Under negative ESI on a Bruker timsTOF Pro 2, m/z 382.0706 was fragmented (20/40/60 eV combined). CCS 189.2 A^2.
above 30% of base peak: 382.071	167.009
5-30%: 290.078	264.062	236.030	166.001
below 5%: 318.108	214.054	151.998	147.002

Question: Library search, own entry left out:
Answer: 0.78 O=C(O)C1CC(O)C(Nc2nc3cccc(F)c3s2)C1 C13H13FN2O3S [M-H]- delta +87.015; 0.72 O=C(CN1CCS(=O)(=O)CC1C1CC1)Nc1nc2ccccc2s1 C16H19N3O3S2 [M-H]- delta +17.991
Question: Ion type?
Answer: [M-H]-
Question: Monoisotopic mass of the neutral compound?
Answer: 383.0774
Question: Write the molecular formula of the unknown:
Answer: C16H18FN3O3S2
Question: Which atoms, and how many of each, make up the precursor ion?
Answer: C16H17FN3O3S2-
Question: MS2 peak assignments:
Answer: 290.078 C14H13FN3OS-; 264.062 C12H11FN3OS-; 236.030 C10H7FN3OS-; 167.009 C7H4FN2S-
Question: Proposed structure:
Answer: O=C(CN(C1CC1)C1CCS(=O)(=O)C1)Nc1nc2ccc(F)cc2s1
